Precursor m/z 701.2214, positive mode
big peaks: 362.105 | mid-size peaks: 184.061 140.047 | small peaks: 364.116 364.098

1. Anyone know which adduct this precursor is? [2M+Na]+
2. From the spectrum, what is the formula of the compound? C17H17N5OS
3. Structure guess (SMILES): Cn1cc(-c2nc(CN3c4ccccc4CC3C(N)=O)cs2)cn1
4. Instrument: Bruker timsTOF Pro 2
5. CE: 60 eV
6. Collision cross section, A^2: 239.3
